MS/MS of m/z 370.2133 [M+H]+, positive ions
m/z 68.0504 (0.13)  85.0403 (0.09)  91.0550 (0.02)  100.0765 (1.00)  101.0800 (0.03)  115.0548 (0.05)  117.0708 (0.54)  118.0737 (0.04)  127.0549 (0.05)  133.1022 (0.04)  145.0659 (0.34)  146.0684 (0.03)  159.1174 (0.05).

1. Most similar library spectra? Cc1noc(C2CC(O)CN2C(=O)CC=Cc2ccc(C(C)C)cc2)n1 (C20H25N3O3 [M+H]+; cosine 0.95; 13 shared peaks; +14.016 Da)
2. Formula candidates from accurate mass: C14H33ClN5O2P (0.0 ppm), C12H29FN7O3P (+1.8 ppm), C21H27N3O3 (+2.1 ppm), C13H32ClN7OS (-4.7 ppm), C18H28F5NO (-8.3 ppm); 46 CHNOPSFCl formulas within 10 ppm
3. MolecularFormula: C21H27N3O3
4. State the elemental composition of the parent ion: C21H28N3O3+
5. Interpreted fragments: 145.0659 C10H9O+, 117.0708 C9H9+, 100.0765 C5H10NO+, 85.0403 C3H5N2O+, 68.0504 C4H6N+
6. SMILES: COC1CC(c2nnc(C)o2)N(C(=O)CC=Cc2ccc(C(C)C)cc2)C1
7. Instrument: Bruker timsTOF Pro 2
8. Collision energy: 40 eV
9. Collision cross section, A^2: 194.9
